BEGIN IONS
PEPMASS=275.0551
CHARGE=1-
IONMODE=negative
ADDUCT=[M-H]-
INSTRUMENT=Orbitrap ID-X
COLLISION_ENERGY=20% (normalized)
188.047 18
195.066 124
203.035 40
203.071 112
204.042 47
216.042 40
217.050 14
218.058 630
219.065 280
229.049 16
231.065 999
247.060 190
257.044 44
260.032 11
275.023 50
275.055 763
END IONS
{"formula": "C14H12O6", "name": "Talaroflavone", "smiles": "c12cc(OC)cc(O)c1C(=O)OC21C(C)=CC(=O)C1O"}
